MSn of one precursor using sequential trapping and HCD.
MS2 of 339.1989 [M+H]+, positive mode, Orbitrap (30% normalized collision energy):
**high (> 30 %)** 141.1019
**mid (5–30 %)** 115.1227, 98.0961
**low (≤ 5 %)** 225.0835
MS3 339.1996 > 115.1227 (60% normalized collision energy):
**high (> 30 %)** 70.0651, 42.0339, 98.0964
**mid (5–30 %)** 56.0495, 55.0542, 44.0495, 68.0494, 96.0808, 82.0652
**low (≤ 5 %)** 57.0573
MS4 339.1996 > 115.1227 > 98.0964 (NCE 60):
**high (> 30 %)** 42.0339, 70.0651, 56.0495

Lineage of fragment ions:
C17H25F2N4O+ -(C11H10F2N2O)-> C6H15N2+ -(H3N)-> C6H12N+
Question: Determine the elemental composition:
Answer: C17H24F2N4O
Question: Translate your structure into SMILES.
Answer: CN1CCCC1CNC(=O)NC1CCN(c2ccc(F)cc2F)C1
